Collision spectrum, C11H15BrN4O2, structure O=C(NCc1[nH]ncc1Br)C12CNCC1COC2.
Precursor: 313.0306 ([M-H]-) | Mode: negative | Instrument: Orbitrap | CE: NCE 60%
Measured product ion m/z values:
strong (>30%): 41.998 [CNO-] 125.071 [C6H9N2O-] 144.940 [C3H2BrN2-] 155.082 [C7H11N2O2-]
medium (5-30%): 78.918 [Br-] 96.045 [C5H6NO-] 117.045
weak (<5%): 65.014 [C3HN2-]
